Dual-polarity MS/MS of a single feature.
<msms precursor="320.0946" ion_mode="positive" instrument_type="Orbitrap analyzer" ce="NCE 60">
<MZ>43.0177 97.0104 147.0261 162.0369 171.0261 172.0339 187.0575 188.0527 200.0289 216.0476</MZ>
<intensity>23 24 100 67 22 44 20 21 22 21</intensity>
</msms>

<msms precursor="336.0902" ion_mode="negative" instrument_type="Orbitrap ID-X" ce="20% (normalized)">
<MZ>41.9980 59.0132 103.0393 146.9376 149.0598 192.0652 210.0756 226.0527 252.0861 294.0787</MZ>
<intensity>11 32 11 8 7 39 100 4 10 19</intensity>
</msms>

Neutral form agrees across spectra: 337.0979 from 320.0946 as [M+H-H2O]+, 337.0975 from 336.0902 as [M-H]-.
FORMULA: C16H19NO5S
FRAGMENTS: from the [M+H-H2O]+ precursor, 216.0476 C12H10NOS+; 162.0369 C9H8NS+; 147.0261 C9H7S+; 97.0104 C5H5S+; 43.0177 C2H3O+
SMILES: CC(=O)OC(C)(C)C(=O)NCC(O)(c1ccco1)c1cccs1
